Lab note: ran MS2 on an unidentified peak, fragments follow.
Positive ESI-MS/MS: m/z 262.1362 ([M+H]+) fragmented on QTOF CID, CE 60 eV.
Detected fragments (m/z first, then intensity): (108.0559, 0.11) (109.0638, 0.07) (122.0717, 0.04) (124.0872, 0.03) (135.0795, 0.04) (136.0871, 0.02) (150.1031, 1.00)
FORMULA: C14H16FN3O
SMILES: O(c1ccccc1F)C(C)c1nnc2n1CCCC2
